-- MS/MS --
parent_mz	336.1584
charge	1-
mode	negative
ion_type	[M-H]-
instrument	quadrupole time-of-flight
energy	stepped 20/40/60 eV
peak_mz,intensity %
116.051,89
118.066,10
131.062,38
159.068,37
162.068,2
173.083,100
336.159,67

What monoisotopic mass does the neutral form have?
337.1651
Assign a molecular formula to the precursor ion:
C17H18N7O-
Dominant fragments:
173.083 C9H9N4-, 159.068 C8H7N4-
Composition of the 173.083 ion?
C9H9N4-
Top-ranked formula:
C17H19N7O
Which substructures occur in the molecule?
amide; benzene ring; imidazole
Assigned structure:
Cc1ccc(-c2nnn(CC(=O)NC3CCc4nccn4C3)n2)cc1
